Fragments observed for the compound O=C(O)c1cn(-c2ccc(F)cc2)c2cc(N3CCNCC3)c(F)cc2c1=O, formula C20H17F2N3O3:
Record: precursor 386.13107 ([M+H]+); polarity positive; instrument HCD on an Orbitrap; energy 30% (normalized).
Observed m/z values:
HIGH: [299.09860 [C17H13F2N2O+] 342.14056 [C19H18F2N3O+]]
MID: [285.08341 [C16H11F2N2O+] 322.13431 [C19H17FN3O+] 386.12967 [C20H18F2N3O3+]]
